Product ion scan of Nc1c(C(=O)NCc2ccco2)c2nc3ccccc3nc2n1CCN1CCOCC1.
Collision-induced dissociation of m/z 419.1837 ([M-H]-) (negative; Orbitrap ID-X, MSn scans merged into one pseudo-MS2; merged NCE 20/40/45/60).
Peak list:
296.151:100 419.184:42 183.067:20 196.075:12 209.083:10 209.047:9 306.099:8 155.049:5 156.057:4 142.041:4 182.060:4 168.057:4
